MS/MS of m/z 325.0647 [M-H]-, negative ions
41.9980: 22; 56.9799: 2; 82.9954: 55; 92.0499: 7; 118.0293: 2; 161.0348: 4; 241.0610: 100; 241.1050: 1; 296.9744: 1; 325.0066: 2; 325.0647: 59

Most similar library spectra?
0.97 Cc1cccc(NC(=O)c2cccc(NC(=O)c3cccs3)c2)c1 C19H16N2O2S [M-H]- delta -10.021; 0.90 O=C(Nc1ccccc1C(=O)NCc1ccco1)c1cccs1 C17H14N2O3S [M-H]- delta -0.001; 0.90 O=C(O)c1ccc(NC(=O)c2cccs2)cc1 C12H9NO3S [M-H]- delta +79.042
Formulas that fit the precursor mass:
C17H14N2O3S (-1.6 ppm), C15H8F2N6O (-2.4 ppm), C17H12ClFN4 (-4.5 ppm); 45 CHNOPSFCl formulas within 5 ppm
State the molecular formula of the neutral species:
C17H14N2O3S
Give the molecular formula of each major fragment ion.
241.0610 C13H9N2O3-, 161.0348 C8H5N2O2-, 92.0499 C6H6N-, 82.9954 C4H3S-, 41.9980 CNO-
What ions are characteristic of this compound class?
41.9980 = cyanate
Structure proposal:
O=C(NCc1ccco1)c1cccc(NC(=O)c2cccs2)c1
Instrument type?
Orbitrap ID-X
CE:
merged NCE 20/30/60
